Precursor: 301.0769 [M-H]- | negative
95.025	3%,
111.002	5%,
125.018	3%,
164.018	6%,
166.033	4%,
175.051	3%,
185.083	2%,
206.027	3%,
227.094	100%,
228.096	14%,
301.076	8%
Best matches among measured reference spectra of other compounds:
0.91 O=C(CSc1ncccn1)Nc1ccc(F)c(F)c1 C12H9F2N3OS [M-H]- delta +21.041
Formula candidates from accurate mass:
C14H14N4O2S (+1.4 ppm), C13H16ClFN2O3 (+2.7 ppm), C8H17Cl2FN6O (+5.6 ppm), C10H20ClFN2O3S (-8.4 ppm), C10H16F2O8 (+9.4 ppm); 52 CHNOPSFCl formulas within 10 ppm
Predicted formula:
C14H14N4O2S
Q: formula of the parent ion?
C14H13N4O2S-
MS2 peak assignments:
166.033 C8H8NOS-, 164.018 C8H6NOS-, 111.002 C4H3N2S-
Structural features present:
amide, thioether, benzene ring, pyrimidine
Predicted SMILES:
CC(=O)Nc1cccc(NC(=O)CSc2ncccn2)c1
Which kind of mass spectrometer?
Bruker timsTOF Pro 2
Collision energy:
20 eV
Collision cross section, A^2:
177.7
